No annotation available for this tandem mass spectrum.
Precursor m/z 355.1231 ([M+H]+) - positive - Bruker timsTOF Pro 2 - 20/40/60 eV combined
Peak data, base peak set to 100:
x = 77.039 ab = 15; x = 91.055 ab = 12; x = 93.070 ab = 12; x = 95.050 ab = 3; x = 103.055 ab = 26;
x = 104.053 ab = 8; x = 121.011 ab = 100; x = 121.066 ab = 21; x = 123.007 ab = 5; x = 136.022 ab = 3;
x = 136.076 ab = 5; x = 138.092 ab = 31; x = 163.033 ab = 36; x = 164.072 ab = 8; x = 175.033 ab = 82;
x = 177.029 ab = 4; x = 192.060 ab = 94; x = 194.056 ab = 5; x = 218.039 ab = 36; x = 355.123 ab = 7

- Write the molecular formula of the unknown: C18H18N4O2S
- Annotation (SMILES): O=C(NCc1nnc(-c2ccccc2)s1)N1CCCC1c1ccco1
